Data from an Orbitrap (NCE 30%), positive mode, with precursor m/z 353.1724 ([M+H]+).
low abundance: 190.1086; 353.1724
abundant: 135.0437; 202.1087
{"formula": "C18H20N6O2", "fragments": "202.1087 C10H12N5+, 190.1086 C9H12N5+, 135.0437 C8H7O2+", "groups": "amide; methoxy; benzene ring; pyrazole", "smiles": "CCc1nc(C2CN(C(=O)c3ccc(OC)cc3)Cc3cn[nH]c32)n[nH]1"}
